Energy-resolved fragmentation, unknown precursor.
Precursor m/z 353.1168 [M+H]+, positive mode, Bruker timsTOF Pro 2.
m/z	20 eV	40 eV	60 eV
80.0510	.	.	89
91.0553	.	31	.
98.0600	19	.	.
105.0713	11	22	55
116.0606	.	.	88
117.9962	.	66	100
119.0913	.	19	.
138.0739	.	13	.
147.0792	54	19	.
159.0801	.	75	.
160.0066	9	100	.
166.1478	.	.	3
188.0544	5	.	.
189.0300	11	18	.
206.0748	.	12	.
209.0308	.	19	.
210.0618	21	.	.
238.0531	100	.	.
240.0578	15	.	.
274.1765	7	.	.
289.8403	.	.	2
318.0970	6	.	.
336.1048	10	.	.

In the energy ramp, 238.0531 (C11H12NO3S+) starts as the base peak and 117.9962 (C3H4NO2S+) ends as it.
What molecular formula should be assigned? C16H20N2O5S
Give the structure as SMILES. Cc1ccc(CC(CNS(=O)(=O)c2c(C)noc2C)C(=O)O)cc1
Substance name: 3-(3,5-dimethyl-1,2-oxazole-4-sulfonamido)-2-[(4-methylphenyl)methyl]propanoic acid
